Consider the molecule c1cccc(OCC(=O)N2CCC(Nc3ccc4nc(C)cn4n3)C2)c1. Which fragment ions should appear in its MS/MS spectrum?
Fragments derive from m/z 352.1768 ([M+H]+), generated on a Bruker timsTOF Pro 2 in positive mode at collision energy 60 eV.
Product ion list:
216.1244:566[C11H14N5+] 199.0981:156[C11H11N4+] 187.0979:585[C10H11N4+] 186.0900:108 175.0981:800[C9H11N4+] 173.0825:338[C9H9N4+] 149.0822:973[C7H9N4+] 148.0754:693[C9H10NO+] 147.0684:143[C7H7N4+] 146.0716:113[C8H8N3+] 134.0716:606[C7H8N3+] 133.0638:199 132.0559:178[C7H6N3+] 121.0637:999 120.0561:101[C6H6N3+] 107.0580:147 94.0527:135[C5H6N2+] 68.0504:105[C4H6N+]
CCS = 183.2
